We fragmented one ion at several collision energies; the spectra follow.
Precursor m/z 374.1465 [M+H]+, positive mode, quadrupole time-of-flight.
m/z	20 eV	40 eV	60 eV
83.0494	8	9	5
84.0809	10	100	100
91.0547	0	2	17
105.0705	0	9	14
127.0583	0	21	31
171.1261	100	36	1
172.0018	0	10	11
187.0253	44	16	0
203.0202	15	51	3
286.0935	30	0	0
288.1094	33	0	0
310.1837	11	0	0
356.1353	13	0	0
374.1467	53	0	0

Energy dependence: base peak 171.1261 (C9H17NO2+) at low CE -> 84.0809 (C5H10N+) at high CE.
Q: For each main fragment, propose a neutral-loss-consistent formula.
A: 356.1353 C17H26NO3S2+; 288.1094 C13H22NO2S2+; 286.0935 C13H20NO2S2+; 203.0202 C8H11O2S2+; 187.0253 C8H11OS2+; 171.1261 C9H17NO2+; 127.0583 C7H11S+; 105.0705 C8H9+
Q: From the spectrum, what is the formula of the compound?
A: C17H27NO4S2
Q: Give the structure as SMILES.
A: CC1(C)CN(S(=O)(=O)c2ccc(C(C)(C)C)s2)CC2(CCOC2)O1
